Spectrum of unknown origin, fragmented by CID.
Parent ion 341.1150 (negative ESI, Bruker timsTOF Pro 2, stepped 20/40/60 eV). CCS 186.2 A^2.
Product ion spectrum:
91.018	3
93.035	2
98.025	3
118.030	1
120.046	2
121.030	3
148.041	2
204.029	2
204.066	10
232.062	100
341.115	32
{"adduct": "[M-H]-", "formula": "C18H18N2O5", "smiles": "O=C(NCc1ccc2c(c1)OCO2)C1CC(=O)N(Cc2ccco2)C1"}
